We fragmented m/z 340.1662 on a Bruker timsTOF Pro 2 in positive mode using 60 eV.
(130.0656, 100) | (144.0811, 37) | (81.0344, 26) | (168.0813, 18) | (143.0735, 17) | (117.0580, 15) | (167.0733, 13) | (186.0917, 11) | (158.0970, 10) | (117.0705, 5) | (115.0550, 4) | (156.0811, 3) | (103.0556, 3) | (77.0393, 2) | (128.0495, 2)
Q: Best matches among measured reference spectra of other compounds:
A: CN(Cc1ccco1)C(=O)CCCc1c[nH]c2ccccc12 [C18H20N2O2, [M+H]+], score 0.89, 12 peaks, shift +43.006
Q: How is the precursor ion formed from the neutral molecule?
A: [M+H]+
Q: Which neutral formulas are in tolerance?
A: C14H24F3N3OS (-0.9 ppm), C19H21N3O3 (+1.9 ppm), C9H19F2N9O3 (+3.0 ppm), C9H22FN9O2S (-3.5 ppm), C12H18FN9O2 (+6.4 ppm); 44 CHNOPSFCl formulas within 10 ppm
Q: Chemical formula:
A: C19H21N3O3
Q: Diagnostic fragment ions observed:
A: 130.0656 = indolylmethyl (quinolinium); 77.0393 = phenyl
Q: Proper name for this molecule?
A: N-({[(furan-2-yl)methyl]carbamoyl}methyl)-4-(1H-indol-3-yl)butanamide
Q: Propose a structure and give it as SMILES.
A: c1cccc2c(CCCC(=O)NCC(=O)NCc3ccco3)c[nH]c12
